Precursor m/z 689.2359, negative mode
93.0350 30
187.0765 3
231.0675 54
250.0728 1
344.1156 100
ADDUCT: [2M-H]-
FORMULA: C18H19NO6
FRAGMENTS: 344.1156 C18H18NO6-, 187.0765 C12H11O2-, 93.0350 C6H5O-
SMILES: Cc1oc(C(=O)N2CCOCC2C(=O)O)cc1COc1ccccc1
INSTRUMENT: Bruker timsTOF Pro 2
COLLISION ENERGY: stepped 20/40/60 eV
CCS: 252.9
